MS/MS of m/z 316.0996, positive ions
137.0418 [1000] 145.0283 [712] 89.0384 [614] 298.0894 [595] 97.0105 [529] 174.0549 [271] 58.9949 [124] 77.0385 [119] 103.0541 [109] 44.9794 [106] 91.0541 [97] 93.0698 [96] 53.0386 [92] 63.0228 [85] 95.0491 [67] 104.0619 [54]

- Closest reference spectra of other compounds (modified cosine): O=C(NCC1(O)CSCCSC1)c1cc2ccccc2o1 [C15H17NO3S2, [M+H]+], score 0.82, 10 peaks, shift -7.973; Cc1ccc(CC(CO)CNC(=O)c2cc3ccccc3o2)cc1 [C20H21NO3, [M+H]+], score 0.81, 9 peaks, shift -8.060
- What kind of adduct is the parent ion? [M+H]+
- Mass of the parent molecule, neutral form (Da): 315.0929
- Determine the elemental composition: C17H17NO3S
- Proposed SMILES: CC(O)(CNC(=O)c1cc2ccccc2o1)Cc1ccsc1
- Instrument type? Orbitrap ID-X, MSn scans merged into one pseudo-MS2
- Collision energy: NCE 15/20/40/60 merged
